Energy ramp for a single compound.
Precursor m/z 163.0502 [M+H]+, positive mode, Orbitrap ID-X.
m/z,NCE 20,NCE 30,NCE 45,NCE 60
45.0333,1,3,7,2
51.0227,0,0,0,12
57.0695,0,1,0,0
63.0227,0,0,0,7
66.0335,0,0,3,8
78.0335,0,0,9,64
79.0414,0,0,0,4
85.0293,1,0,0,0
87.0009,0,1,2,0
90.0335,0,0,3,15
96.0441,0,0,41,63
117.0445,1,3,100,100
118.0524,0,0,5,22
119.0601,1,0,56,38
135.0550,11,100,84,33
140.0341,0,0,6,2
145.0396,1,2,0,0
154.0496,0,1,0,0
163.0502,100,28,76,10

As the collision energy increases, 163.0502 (C8H7N2O2+) gives way to 117.0445 (C7H5N2+) as the dominant ion.
Formula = C8H6N2O2
Smiles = c1cnc2cc(C(=O)O)ccn12
